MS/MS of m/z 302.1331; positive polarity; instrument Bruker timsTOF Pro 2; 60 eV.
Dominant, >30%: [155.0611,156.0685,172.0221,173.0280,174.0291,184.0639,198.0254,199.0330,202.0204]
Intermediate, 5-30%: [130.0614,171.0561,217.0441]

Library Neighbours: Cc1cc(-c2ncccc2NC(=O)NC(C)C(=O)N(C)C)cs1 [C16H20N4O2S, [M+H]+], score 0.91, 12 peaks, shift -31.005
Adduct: [M+H]+
Formula: C16H19N3OS
Fragments: 202.0204 C10H6N2OS+, 199.0330 C11H7N2S+, 198.0254 C11H6N2S+, 173.0280 C10H7NS+, 172.0221 C10H6NS+
Groups: urea, pyridine, thiophene
Name: 3-cyclopropyl-3-ethyl-1-[2-(5-methylthiophen-2-yl)pyridin-3-yl]urea
Smiles: c1(-c2ccc(C)s2)ncccc1NC(=O)N(CC)C1CC1
